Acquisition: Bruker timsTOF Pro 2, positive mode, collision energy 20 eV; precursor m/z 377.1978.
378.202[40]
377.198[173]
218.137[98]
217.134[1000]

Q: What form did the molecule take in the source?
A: [M+H]+
Q: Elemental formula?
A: C22H24N4O2
Q: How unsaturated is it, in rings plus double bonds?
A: 13
Q: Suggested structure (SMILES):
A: Cc1ccccc1-c1noc(CN2CCCC(C(=O)Nc3ccccc3)C2)n1
